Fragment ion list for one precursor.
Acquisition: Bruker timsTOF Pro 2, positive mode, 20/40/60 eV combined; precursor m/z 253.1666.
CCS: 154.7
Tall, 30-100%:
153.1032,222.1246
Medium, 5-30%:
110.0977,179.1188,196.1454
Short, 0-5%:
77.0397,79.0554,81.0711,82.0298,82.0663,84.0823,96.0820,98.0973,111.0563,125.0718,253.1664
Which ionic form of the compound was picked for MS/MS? [M+H]+
Determine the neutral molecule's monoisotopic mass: 252.1586
What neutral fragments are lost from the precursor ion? CH5N (methylamine) to 222.1246
Which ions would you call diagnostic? 84.0823 = tetrahydropyridinium (piperidine type)
Empirical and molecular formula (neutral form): C12H20N4O2
Groups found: tertiary amine, urea, piperidine
Inferred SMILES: CNC(=O)NCC1CCCCN1Cc1ccon1
